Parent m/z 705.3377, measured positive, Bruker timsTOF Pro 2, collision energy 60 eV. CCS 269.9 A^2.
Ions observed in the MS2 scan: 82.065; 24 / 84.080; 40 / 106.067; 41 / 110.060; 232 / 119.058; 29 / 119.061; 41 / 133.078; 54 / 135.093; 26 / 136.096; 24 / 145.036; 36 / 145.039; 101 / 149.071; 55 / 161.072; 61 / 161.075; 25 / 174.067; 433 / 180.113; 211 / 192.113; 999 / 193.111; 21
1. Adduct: [2M+H]+
2. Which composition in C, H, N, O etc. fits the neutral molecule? C18H20N6O2
3. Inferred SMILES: CN1C(=O)CC(CNC(=O)c2ccc3[nH]cnc3c2)C1c1cnn(C)c1
